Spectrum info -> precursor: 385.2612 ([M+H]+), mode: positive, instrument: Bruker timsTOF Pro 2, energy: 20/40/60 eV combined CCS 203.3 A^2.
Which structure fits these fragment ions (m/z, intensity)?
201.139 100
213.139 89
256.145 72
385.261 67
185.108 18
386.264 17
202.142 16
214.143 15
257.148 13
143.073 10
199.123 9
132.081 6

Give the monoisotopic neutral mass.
384.2525
Which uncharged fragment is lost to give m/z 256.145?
C7H15NO
Which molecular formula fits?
C22H32N4O2
Proper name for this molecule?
N-[(3,5-diethyl-1-phenyl-1H-pyrazol-4-yl)methyl]-3-(hydroxymethyl)-3,4-dimethylpyrrolidine-1-carboxamide
Give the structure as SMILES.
CCc1nn(-c2ccccc2)c(CC)c1CNC(=O)N1CC(C)C(C)(CO)C1
